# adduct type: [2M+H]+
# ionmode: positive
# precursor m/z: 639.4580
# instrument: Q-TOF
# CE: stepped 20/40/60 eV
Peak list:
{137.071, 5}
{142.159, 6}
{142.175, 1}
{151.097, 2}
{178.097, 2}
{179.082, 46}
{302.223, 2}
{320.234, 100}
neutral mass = 319.2260
formula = C18H29N3O2
groups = amide; pyrimidine; long alkyl chain
smiles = Cc1nc(C)c(CCC(=O)NCC2CCCCCCC2)c(=O)[nH]1
